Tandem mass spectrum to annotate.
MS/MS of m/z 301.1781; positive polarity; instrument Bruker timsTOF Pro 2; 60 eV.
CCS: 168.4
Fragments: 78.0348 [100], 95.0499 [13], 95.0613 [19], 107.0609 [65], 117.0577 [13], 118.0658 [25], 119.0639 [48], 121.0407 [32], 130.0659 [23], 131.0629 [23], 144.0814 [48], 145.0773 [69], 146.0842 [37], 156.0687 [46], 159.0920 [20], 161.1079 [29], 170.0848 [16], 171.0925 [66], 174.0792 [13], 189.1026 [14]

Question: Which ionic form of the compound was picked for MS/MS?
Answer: [M+H]+
Question: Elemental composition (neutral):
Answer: C15H20N6O
Question: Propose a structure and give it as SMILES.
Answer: CC1CN(c2ccccn2)CC1C(=O)N(C)Cc1nnc[nH]1
Question: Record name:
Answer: (3S,4S)-N,4-dimethyl-1-(pyridin-2-yl)-N-[(4H-1,2,4-triazol-3-yl)methyl]pyrrolidine-3-carboxamide
